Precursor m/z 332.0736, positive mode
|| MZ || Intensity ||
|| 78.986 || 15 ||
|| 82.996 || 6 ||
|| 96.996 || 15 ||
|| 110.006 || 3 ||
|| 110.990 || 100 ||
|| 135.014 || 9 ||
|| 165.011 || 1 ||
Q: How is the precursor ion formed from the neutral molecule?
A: [M+H]+
Q: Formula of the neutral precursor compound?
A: C12H17N3O4S2
Q: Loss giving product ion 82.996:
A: C8H15N3O4S
Q: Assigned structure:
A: CCC(CS(=O)(=O)NCc1noc(-c2cccs2)n1)OC
Q: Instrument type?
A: Bruker timsTOF Pro 2
Q: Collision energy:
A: 60 eV
Q: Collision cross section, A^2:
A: 172.5
